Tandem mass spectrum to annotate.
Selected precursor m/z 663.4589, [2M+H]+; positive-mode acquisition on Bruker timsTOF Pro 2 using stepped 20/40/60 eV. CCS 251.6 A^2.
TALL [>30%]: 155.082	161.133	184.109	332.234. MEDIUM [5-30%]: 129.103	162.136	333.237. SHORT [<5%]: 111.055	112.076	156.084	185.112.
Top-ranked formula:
C19H29N3O2
Groups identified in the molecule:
lactam, urea, benzene ring
Predicted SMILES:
Cc1c(C)c(C)c(CNC(=O)NC2CCC(=O)N(C)C2)c(C)c1C
Chemical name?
3-(1-methyl-6-oxopiperidin-3-yl)-1-[(2,3,4,5,6-pentamethylphenyl)methyl]urea
